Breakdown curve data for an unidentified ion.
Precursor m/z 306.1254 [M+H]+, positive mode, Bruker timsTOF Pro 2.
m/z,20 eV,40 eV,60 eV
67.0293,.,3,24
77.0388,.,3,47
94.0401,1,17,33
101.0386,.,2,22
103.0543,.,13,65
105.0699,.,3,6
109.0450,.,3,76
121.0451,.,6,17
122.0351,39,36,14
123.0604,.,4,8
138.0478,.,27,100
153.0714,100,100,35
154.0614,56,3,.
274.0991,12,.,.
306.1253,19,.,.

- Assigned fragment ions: 274.0991 C14H13FN3O2+; 154.0614 C6H8N3O2+; 153.0714 C9H10FO+; 122.0351 C5H4N3O+; 121.0451 C8H6F+; 109.0450 C7H6F+; 103.0543 C8H7+; 101.0386 C8H5+
- What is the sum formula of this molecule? C15H16FN3O3
- Structure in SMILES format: COC(=O)c1ccc(NC(C)c2ccc(OC)c(F)c2)nn1
